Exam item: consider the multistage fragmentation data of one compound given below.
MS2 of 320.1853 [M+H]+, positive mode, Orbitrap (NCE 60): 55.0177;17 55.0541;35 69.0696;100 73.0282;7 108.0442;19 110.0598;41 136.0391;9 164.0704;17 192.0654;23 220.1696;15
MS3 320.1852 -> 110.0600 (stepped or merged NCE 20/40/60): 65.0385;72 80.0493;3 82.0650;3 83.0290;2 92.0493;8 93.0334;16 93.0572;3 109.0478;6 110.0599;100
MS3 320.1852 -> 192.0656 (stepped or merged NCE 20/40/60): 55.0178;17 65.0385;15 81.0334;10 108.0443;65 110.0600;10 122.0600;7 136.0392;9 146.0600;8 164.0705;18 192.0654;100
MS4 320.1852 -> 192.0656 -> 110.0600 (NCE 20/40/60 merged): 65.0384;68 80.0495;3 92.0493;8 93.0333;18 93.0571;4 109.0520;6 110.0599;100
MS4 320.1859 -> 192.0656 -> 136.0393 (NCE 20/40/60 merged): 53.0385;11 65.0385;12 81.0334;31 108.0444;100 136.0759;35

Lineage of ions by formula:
C18H26NO4+ -(C12H18O3)-> C6H8NO+
C18H26NO4+ -(C8H16O)-> C10H10NO3+ -(C4H2O2)-> C6H8NO+
C18H26NO4+ -(C8H16O)-> C10H10NO3+ -(C3H4O)-> C7H6NO2+
Elemental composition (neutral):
C18H25NO4
Title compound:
4-[4-(2-cyclohexylethoxy)anilino]-4-oxobutanoic acid
Elucidated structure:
O=C(O)CCC(=O)Nc1ccc(OCCC2CCCCC2)cc1
